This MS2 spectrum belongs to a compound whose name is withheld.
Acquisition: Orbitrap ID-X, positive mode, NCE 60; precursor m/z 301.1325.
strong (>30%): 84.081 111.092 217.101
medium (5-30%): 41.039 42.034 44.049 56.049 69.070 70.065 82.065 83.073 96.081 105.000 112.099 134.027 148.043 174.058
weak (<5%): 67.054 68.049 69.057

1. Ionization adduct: [M+H]+
2. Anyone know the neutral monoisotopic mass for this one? 300.1256
3. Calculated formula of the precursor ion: C12H21N4O3S+
4. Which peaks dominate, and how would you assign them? 217.101 C9H17N2O2S+; 111.092 C6H11N2+; 84.081 C5H10N+; 70.065 C4H8N+; 44.049 C2H6N+
5. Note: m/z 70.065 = C4H8N+
6. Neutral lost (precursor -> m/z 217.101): C3H4N2O
7. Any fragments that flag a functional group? 84.081 = tetrahydropyridinium (piperidine type)
8. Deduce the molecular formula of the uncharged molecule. C12H20N4O3S
9. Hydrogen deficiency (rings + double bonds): 5
10. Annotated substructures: tertiary amine, sulfonamide, piperidine
11. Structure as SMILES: Cc1nnc(CN2CCCC(NS(=O)(=O)C3CC3)C2)o1
12. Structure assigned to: N-{1-[(5-methyl-1,3,4-oxadiazol-2-yl)methyl]piperidin-3-yl}cyclopropanesulfonamide
